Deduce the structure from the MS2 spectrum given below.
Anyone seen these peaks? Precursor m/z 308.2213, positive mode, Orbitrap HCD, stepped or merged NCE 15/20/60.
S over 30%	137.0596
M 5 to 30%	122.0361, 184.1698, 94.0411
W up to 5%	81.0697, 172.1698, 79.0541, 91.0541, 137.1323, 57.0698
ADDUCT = [M+H]+
FRAGMENTS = 184.1698 C11H22NO+, 137.0596 C8H9O2+, 122.0361 C7H6O2+
FORMULA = C18H29NO3
CLASS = Methoxyphenols
GROUPS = amide; phenol; methoxy; benzene ring
SMILES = COc1cc(CNC(=O)CCCCCCC(C)C)ccc1O
NAME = Dihydrocapsaicin
